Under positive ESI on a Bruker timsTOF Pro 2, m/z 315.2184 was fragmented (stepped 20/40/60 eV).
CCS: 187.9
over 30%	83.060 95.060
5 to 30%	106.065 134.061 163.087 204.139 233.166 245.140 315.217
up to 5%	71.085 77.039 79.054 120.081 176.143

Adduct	[M+H]+
Formula	C18H26N4O
Smiles	Cc1c(NC(C)C(C)C)cccc1C(=O)NCc1cnn(C)c1
Name	2-methyl-N-[(1-methyl-1H-pyrazol-4-yl)methyl]-3-[(3-methylbutan-2-yl)amino]benzamide
